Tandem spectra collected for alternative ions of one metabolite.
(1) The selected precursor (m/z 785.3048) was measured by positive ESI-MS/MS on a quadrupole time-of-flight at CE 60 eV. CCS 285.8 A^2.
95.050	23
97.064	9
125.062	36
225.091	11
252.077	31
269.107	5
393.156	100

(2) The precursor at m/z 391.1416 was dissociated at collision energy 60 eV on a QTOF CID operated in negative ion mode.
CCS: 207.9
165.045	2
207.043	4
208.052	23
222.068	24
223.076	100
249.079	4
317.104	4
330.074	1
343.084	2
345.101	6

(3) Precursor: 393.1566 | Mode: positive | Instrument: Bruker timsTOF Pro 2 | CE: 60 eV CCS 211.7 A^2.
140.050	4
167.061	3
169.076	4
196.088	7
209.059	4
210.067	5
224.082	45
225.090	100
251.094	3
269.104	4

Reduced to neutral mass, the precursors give 392.1488 from 785.3048 as [2M+H]+; 392.1489 from 391.1416 as [M-H]-; 392.1493 from 393.1566 as [M+H]+.
1. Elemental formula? C21H20N4O4
2. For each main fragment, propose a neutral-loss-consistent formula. from the [2M+H]+ precursor, 393.156 C21H21N4O4+, 252.077 C14H10N3O2+, 125.062 C7H9O2+, 97.064 C6H9O+, 95.050 C6H7O+
3. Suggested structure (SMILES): O=C(NC(COC)c1ccco1)c1cccc(-c2c[nH]c3nc(=O)n(C)c-3c2)c1
